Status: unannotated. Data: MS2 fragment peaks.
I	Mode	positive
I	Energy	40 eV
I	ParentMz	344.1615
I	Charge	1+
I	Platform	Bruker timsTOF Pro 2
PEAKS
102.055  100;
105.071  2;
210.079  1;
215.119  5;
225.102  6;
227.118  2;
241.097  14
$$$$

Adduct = [M+H]+
Formula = C18H21N3O4
Smiles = COC(=O)N(C)CC(=O)Nc1cccnc1Oc1cccc(C)c1C
